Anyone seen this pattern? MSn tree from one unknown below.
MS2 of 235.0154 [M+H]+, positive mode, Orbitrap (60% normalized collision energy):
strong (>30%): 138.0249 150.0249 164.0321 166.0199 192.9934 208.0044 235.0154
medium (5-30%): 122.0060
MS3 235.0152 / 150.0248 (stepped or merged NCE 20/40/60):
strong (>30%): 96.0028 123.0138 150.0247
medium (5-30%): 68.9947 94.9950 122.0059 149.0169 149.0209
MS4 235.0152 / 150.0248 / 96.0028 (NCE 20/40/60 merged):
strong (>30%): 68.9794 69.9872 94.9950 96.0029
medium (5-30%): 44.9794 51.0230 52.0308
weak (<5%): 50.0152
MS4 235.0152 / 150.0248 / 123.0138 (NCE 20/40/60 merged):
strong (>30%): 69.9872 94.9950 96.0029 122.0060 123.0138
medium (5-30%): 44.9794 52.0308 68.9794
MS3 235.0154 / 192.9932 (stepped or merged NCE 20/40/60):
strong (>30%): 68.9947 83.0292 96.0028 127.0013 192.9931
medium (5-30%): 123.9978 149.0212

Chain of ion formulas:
C8H6F3N2OS+, minus CF3O gives C7H6N2S+, minus C2H2N2 gives C5H4S+
C8H6F3N2OS+, minus CF3O gives C7H6N2S+, minus CHN gives C6H5NS+
C8H6F3N2OS+, minus CH2N2 gives C7H4F3OS+
Molecular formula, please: C8H5F3N2OS. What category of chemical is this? Organoheterocyclic compounds / Benzothiazoles. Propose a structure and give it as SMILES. c1c(OC(F)(F)F)ccc2nc(N)sc12. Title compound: riluzole.
